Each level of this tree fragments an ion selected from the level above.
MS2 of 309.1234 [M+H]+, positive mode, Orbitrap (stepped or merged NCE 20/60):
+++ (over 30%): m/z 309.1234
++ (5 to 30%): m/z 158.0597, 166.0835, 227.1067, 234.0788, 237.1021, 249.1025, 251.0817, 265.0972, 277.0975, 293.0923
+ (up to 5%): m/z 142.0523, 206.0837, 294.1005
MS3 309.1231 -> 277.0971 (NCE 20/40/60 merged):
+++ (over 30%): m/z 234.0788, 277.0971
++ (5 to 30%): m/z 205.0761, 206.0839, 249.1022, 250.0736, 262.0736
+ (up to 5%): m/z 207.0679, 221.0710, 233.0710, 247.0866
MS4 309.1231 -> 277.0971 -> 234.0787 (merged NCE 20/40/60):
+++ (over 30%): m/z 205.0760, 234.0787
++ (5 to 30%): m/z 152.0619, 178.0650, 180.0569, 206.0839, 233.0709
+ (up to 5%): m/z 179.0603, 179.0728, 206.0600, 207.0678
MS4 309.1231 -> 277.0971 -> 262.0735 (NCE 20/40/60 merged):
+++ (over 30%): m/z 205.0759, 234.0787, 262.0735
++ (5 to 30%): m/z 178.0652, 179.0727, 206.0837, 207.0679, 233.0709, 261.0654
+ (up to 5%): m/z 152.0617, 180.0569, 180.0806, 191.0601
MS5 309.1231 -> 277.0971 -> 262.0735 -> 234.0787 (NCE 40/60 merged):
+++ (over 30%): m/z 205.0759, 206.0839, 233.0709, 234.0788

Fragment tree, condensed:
C18H17N2O3+ -(CH4O)-> C17H13N2O2+ -(C2H3O)-> C15H10N2O+
C18H17N2O3+ -(CH4O)-> C17H13N2O2+ -(CH3)-> C16H10N2O2+ -(CO)-> C15H10N2O+
formula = C18H16N2O3
smiles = COc1ccc(-c2cncnc2-c2ccc(OC)cc2O)cc1
